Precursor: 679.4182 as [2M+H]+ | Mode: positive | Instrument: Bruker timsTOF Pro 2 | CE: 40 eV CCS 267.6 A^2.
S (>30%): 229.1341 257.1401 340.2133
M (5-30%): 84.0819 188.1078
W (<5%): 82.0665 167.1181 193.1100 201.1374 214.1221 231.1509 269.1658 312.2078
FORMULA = C19H25N5O
PRECURSOR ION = C38H51N10O2+
RDBE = 10
GROUPS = amide, secondary amine, benzene ring, piperidine
SMILES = Cc1c(C(=O)N2CC(C)Cc3ccccc32)nnn1C1CCNCC1
